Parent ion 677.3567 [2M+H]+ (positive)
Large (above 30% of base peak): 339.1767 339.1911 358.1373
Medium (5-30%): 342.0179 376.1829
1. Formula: C19H22N4O2
2. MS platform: Bruker timsTOF Pro 2
3. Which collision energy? stepped 20/40 eV
4. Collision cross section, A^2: 241.1
